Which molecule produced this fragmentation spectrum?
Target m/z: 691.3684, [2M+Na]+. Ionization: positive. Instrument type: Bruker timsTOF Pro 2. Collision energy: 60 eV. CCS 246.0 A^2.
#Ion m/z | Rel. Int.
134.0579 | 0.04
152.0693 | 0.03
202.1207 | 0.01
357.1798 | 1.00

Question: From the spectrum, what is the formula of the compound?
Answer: C18H26N2O4
Question: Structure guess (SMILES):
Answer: CC(C)c1ccccc1OCCNC(=O)N1CCCC(C(=O)O)C1
